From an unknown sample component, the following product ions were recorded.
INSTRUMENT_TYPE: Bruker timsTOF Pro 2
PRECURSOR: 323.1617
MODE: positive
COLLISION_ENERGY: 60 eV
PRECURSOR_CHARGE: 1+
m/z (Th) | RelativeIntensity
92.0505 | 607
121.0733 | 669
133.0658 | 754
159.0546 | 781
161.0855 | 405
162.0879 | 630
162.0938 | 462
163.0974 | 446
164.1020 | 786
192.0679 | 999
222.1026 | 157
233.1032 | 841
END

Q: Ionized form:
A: [M+H]+
Q: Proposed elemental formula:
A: C17H18N6O
Q: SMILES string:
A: CNc1cc2c(nn1)CCN(C(=O)c1cn3c(C)cccc3n1)C2
